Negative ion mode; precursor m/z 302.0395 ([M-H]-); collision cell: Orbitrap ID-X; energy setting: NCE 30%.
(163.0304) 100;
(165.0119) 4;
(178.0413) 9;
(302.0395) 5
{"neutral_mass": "303.0478", "candidate_formulas": "C9H13N5O3S2 (+2.6 ppm), C14H10FN3O2S (-3.3 ppm), C14H7F6N (-4.9 ppm); 29 CHNOPSFCl formulas within 5 ppm", "formula": "C14H10FN3O2S", "groups": "amide; benzene ring; thiophene; aryl fluoride", "smiles": "O=C(Nc1nnc(Cc2cccs2)o1)c1ccc(F)cc1"}
